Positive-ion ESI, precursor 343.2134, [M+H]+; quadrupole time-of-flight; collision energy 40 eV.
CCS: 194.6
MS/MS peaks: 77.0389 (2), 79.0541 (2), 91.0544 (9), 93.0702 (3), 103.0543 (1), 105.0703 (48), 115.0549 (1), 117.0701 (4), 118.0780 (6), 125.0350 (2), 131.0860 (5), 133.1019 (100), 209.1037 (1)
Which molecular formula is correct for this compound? C19H26N4O2
Q: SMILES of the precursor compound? Cc1n[nH]c(C(=O)N2CCN(Cc3ccc(C(C)C)cc3)CC2)c1O
